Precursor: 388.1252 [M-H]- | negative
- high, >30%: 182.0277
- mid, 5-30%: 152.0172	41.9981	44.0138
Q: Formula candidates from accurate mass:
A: C18H26ClFNO3P (+0.5 ppm), C12H20ClN9O4 (-0.5 ppm), C18H20FN5O2S (+0.8 ppm); 53 CHNOPSFCl formulas within 5 ppm
Q: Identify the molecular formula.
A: C18H20FN5O2S
Q: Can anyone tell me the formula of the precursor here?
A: C18H19FN5O2S-
Q: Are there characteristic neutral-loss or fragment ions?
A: 41.9981 = cyanate
Q: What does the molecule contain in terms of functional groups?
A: alcohol, urea, benzene ring, thiophene, aryl fluoride
Q: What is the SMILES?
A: Cc1c(NC(=O)NC(CCO)c2cccs2)nnn1Cc1ccccc1F
Q: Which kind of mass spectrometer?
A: Orbitrap ID-X
Q: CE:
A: NCE 15
